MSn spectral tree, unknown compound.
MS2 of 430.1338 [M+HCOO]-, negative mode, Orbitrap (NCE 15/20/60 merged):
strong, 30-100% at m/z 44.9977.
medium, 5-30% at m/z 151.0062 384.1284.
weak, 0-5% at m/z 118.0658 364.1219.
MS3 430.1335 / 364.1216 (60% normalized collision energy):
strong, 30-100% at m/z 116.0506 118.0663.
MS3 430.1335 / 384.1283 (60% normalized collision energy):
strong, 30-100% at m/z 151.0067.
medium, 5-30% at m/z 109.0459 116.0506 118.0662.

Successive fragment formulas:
C22H22ClFN3O3-, minus CH3FO2 gives C21H19ClN3O-
C22H22ClFN3O3-, minus CH2O2 gives C21H20ClFN3O-
{"formula": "C21H21ClFN3O", "smiles": "N#Cc1cc(Cl)ccc1N1CCC(C(=O)NCCc2ccccc2F)CC1"}
